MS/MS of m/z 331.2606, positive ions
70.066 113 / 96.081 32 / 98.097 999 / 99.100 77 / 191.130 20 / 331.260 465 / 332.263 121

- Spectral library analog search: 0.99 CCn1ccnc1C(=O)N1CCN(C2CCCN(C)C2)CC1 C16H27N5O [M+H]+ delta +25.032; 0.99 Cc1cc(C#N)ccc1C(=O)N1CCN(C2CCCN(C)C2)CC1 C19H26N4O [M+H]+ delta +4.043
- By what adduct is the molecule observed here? [M+H]+
- Which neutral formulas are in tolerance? C18H30N6 (+0.4 ppm), C15H31FN6O (-3.1 ppm), C17H34N2O4 (+4.4 ppm), C17H35ClN4 (-5.2 ppm); 8 CHNOPSFCl formulas within 10 ppm
- Which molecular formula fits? C18H30N6
- Product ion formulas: 98.097 C6H12N+; 96.081 C6H10N+; 70.066 C4H8N+
- Ring/double-bond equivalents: 7
- Molecular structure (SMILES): CN1CCCC(N2CCN(c3cc(NCC4CC4)ncn3)CC2)C1
- MS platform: Bruker timsTOF Pro 2
- Collision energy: stepped 20/40/60 eV
- CCS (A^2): 184.2
